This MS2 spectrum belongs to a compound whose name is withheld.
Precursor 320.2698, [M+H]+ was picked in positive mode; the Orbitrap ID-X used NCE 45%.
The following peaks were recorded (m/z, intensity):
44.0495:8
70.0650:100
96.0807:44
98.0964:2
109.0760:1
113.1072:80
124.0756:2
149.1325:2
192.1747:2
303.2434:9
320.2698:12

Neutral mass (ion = [M+H]+): 320.2698 - 1.0073 = 319.2625 Da.
How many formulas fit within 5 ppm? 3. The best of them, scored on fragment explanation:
C19H33N3O +0.5 ppm, 100%
C16H34FN3O2 -3.1 ppm, 76%
C17H38NO2P -4.7 ppm, 44%
The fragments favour C19H33N3O (+0.5 ppm; RDBE 5).
Identify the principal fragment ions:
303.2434 C19H31N2O+, loss of ammonia (H3N)
113.1072 C6H13N2+, loss of C13H21NO
96.0807 C6H10N+, loss of C13H24N2O
70.0650 C4H8N+, loss of C15H26N2O
44.0495 C2H6N+, loss of C17H28N2O
So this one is N-[(adamantan-1-yl)methyl]-2-(4-aminopiperidin-1-yl)-N-methylacetamide, C19H33N3O, with SMILES NC1CCN(CC(=O)N(C)CC23CC4CC(CC(C4)C2)C3)CC1.
